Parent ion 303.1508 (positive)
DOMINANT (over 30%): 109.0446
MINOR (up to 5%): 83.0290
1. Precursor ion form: [M+H]+
2. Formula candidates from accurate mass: C19H23ClO (-0.7 ppm), C12H22F4N2S (-1.5 ppm), C17H19FN2O2 (+1.5 ppm), C7H17F3N8O2 (+2.9 ppm), C9H23FN4O4S (+3.7 ppm); 16 CHNOPSFCl formulas within 5 ppm
3. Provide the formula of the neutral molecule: C17H19FN2O2
4. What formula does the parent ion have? C17H20FN2O2+
5. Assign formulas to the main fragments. 109.0446 C7H6F+
6. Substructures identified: amide, secondary amine, benzene ring, aryl fluoride
7. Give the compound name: Priralfinamide
8. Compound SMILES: O=C(N)C(C)NCc1ccc(OCc2ccccc2F)cc1
9. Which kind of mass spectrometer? Orbitrap ID-X
10. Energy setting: NCE 60%
